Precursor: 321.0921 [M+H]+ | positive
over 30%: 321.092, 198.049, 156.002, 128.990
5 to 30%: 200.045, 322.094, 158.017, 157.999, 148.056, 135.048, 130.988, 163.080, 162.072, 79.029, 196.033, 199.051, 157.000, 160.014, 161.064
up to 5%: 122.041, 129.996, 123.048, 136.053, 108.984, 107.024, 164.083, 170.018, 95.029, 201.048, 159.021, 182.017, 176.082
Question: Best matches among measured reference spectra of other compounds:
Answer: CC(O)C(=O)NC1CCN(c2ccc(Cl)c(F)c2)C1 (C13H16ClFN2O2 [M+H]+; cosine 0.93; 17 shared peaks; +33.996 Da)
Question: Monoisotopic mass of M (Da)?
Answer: 320.0840
Question: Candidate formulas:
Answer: C16H12N6S (+1.3 ppm), C15H14ClFN4O (+2.5 ppm), C10H19F2O7P (+3.7 ppm), C8H8F4N10 (-6.7 ppm), C9H17N6O3PS (+8.7 ppm); 79 CHNOPSFCl formulas within 10 ppm
Question: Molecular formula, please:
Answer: C15H14ClFN4O
Question: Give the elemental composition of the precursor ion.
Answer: C15H15ClFN4O+
Question: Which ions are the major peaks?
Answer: 198.049 C10H10ClFN+; 163.080 C10H10FN+; 162.072 C10H9FN+; 158.017 C7H6ClFN+; 156.002 C7H4ClFN+; 148.056 C9H7FN+; 135.048 C8H6FN+; 128.990 C6H3ClF+
Question: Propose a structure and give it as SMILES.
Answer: O=C(NC1CCN(c2ccc(Cl)c(F)c2)C1)c1cnccn1
Question: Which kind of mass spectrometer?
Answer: Bruker timsTOF Pro 2
Question: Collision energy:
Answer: stepped 20/40/60 eV
Question: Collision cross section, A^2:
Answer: 171.2
